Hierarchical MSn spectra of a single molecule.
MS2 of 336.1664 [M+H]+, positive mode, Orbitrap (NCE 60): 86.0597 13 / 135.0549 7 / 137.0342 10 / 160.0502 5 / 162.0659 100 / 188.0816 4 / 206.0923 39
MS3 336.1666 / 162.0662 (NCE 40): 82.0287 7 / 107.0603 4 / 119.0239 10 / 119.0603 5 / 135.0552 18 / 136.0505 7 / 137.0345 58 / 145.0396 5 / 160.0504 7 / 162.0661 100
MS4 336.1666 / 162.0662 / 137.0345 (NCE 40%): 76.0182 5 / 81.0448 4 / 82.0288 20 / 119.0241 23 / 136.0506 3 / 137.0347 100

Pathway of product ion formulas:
C15H22N5O4+, minus C7H14N2O3 gives C8H8N3O+
Molecular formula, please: C15H21N5O4. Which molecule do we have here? N4-[6-(morpholin-4-yl)pyridin-3-yl]morpholine-2,4-dicarboxamide. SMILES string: C1COCCN1c1ccc(NC(=O)N2CCOC(C(N)=O)C2)cn1.
